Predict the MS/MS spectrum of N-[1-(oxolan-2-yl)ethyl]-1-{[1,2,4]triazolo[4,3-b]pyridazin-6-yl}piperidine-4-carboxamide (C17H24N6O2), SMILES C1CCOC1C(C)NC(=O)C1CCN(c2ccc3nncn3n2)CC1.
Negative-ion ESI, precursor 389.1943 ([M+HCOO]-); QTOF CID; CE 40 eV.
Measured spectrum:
119.0372 3
134.0475 100
147.0545 6
202.1062 4
202.1106 6
228.0892 2
343.1903 15
CCS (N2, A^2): 201.0
